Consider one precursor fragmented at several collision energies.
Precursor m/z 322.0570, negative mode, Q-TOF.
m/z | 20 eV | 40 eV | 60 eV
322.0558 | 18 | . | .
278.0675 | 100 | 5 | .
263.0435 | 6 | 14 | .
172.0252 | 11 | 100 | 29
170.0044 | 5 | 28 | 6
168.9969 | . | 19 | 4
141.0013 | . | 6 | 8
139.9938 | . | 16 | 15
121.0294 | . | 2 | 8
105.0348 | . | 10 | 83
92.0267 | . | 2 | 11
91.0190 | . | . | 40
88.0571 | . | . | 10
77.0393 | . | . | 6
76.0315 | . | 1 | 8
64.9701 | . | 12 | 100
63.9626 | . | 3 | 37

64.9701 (HO2S-) becomes the base peak at high energy, while 278.0675 (C11H14F2NO3S-) holds that role at low energy.
1. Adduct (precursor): [M-H]-
2. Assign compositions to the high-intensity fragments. 278.0675 C11H14F2NO3S-; 263.0435 C10H11F2NO3S-; 168.9969 C7H5O3S-; 139.9938 C6H4O2S-; 105.0348 C7H5O-; 92.0267 C6H4O-; 91.0190 C6H3O-; 64.9701 HO2S-
3. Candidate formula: C12H15F2NO5S
4. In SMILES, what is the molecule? CCN(CC(F)F)S(=O)(=O)c1ccc(C(=O)O)cc1OC
